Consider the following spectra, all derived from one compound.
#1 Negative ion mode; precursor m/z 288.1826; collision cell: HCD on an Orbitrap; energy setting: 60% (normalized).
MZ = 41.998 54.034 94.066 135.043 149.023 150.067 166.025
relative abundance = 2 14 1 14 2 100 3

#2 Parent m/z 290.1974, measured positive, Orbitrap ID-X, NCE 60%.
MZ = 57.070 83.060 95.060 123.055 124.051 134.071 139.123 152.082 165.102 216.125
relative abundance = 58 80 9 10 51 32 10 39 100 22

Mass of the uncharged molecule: 289.1899 from 288.1826 as [M-H]-, 289.1901 from 290.1974 as [M+H]+.
formula: C15H23N5O
fragments: from the [M+H]+ precursor, 165.102 C9H13N2O+, 152.082 C7H10N3O+, 124.051 C5H6N3O+, 83.060 C4H7N2+, 57.070 C4H9+
smiles: CCc1[nH]nc(NC(=O)c2cc(C(C)(C)C)nn2C)c1C
